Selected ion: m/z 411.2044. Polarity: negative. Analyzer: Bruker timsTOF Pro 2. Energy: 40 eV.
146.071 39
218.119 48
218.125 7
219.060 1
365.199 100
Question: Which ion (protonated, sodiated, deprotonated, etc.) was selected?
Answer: [M+HCOO]-
Question: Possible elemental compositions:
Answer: C21H26N4O2 (+1.7 ppm), C18H30ClF3N2 (+3.4 ppm), C16H32FN2O4P (-5.9 ppm), C18H30N4O2S (-7.5 ppm), C19H36Cl2O2 (-8.3 ppm); 42 CHNOPSFCl formulas within 10 ppm
Question: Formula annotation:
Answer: C21H26N4O2
Question: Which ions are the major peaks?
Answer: 365.199 C21H25N4O2-, 218.119 C13H16NO2-, 146.071 C8H8N3-
Question: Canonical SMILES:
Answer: Cc1cn2cc(NC(=O)CNC(=O)C34CC5CC(CC(C5)C3)C4)ccc2n1
